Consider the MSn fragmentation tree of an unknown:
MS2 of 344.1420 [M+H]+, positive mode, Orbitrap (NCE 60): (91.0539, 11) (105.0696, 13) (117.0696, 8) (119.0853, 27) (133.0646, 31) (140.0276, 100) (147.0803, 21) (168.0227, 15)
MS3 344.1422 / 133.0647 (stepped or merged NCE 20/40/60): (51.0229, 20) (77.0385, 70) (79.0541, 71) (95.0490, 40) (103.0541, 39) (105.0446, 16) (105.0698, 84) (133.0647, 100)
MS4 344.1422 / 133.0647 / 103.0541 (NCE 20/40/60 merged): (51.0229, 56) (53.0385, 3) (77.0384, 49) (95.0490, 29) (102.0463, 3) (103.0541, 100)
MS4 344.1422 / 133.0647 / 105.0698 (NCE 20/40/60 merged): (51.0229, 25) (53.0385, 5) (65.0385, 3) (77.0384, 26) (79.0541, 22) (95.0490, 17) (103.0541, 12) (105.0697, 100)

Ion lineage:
C18H22N3O2S+, minus C9H13N3OS gives C9H9O+, minus CH2O gives C8H7+
C18H22N3O2S+, minus C9H13N3OS gives C9H9O+, minus CO gives C8H9+
- Formula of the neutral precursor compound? C18H21N3O2S
- What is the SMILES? Cc1ccc(C(=O)CSc2ccc(NC(=O)C(C)C)nn2)c(C)c1
